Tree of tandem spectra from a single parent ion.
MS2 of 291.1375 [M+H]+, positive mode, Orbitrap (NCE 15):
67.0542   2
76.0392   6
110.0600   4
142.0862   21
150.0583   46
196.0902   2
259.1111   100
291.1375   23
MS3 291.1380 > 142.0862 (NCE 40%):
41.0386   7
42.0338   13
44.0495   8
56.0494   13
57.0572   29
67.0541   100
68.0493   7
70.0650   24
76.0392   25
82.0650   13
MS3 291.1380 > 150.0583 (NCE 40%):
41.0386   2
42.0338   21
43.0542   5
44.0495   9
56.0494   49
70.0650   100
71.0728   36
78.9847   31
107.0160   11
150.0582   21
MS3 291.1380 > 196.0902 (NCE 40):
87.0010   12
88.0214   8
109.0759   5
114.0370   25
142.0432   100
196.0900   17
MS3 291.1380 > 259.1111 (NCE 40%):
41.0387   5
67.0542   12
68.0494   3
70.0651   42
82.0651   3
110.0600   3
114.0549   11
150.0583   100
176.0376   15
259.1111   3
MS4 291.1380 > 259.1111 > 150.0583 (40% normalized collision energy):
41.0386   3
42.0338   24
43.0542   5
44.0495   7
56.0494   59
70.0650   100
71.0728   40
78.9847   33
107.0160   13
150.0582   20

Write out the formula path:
C12H23N2O4S+ -(C5H11NO2S)-> C7H12NO2+
C12H23N2O4S+ -(C7H11NO2)-> C5H12NO2S+
C12H23N2O4S+ -(CH4O)-> C11H19N2O3S+ -(C6H7NO)-> C5H12NO2S+
{"formula": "C12H22N2O4S", "smiles": "C(=O)(NCC1(OC)CCC1)N1CCS(=O)(=O)CC1C"}
